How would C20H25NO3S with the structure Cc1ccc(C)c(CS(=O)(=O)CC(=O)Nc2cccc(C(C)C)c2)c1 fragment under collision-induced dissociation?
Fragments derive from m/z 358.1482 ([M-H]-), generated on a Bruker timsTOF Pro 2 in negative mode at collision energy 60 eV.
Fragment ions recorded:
(63.9632 72);(78.9869 100);(103.9578 13);(118.0652 2);(134.0966 4);(158.0609 9);(159.0675 8);(174.0930 39)
